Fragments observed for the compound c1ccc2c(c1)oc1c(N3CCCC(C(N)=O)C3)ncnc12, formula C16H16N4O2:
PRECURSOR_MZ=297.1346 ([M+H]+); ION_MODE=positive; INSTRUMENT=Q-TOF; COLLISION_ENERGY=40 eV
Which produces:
strong (>30%): 297.1350 [C16H17N4O2+] 198.0672 [C11H8N3O+] 252.1136 [C15H14N3O+] 187.0507
medium (5-30%): 224.0827 [C13H10N3O+] 186.0671 [C10H8N3O+] 280.1097 [C16H14N3O2+] 262.0984 [C16H12N3O+]
Collision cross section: 164.3
